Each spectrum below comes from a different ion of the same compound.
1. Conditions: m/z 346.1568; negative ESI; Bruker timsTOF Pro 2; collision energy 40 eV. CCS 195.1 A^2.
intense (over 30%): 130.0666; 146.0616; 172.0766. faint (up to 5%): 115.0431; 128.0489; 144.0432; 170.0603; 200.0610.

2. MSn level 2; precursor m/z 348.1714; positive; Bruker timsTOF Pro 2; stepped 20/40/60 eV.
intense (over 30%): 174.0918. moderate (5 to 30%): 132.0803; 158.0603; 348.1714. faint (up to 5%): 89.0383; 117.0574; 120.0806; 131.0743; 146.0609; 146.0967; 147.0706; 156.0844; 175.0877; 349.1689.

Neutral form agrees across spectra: 347.1641 from 346.1568 as [M-H]-; 347.1641 from 348.1714 as [M+H]+.
FORMULA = C21H21N3O2
FRAGMENTS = from the [M+H]+ precursor, 174.0918 C11H12NO+, 158.0603 C10H8NO+, 146.0609 C9H8NO+, 132.0803 C9H10N+, 117.0574 C8H7N+
SMILES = CC(NC(=O)c1cc2ccccc2n1C)c1ccc2c(c1)CCC(=O)N2
